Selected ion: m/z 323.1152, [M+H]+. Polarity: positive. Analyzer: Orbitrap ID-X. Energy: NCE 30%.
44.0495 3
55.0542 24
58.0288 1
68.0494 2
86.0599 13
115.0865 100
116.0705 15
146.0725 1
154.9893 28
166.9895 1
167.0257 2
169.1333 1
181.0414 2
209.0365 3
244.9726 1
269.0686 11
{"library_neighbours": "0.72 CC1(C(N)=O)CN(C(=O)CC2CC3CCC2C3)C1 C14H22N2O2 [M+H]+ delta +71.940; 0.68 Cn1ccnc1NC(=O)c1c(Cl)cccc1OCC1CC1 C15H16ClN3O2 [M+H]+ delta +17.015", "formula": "C16H19ClN2O3", "fragments": "269.0686 C12H14ClN2O3+, 154.9893 C7H4ClO2+, 115.0865 C5H11N2O+, 86.0599 C4H8NO+, 55.0542 C4H7+", "rdbe": "8", "smiles": "CNC(=O)C1CN(C(=O)c2c(Cl)cccc2OCC2CC2)C1"}
